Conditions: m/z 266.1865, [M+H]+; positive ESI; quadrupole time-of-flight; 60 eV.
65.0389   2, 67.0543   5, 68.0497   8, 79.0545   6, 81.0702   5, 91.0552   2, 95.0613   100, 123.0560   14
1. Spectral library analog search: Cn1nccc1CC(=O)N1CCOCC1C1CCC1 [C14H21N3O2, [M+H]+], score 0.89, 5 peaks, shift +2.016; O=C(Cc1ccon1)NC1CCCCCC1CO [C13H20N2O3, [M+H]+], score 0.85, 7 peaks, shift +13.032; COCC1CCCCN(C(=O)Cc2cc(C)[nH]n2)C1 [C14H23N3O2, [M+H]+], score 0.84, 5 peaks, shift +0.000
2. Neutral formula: C14H23N3O2
3. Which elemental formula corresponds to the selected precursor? C14H24N3O2+
4. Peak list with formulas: 123.0560 C6H7N2O+, 95.0613 C5H7N2+, 81.0702 C6H9+, 79.0545 C6H7+, 68.0497 C4H6N+
5. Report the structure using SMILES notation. CC(C)C1OCCC1CNC(=O)Cc1cnn(C)c1
